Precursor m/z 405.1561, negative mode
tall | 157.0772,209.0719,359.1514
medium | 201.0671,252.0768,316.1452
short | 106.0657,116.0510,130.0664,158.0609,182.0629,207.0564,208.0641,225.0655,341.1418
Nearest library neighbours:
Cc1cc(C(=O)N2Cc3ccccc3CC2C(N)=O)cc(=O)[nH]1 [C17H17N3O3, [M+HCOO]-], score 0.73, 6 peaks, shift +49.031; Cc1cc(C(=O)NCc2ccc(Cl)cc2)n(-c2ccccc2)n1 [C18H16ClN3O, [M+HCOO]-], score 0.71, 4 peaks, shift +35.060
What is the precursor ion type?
[M+HCOO]-
Molecular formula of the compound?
C21H20N4O2
Annotate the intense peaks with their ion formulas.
359.1514 C21H19N4O2-, 316.1452 C20H18N3O-, 209.0719 C13H9N2O-, 201.0671 C11H9N2O2-, 157.0772 C10H9N2-
What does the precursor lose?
CH2O2 (formic acid from the adduct) to 359.1514
Tentative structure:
Cc1ccccc1-n1cc(C(=O)N2Cc3ccccc3CC2C(N)=O)cn1
Instrument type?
Bruker timsTOF Pro 2
Collision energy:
stepped 20/40/60 eV
Collision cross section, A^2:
197.6
